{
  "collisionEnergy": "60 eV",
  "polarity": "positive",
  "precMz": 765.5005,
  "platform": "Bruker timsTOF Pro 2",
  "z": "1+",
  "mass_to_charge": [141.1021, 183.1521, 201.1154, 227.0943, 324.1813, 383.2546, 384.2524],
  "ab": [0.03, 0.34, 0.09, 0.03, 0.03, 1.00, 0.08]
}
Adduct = [2M+H]+
Formula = C21H30N6O
Smiles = CC(C)N1CCCC(CNC(=O)N2CCn3c(nnc3-c3ccccc3)C2)C1
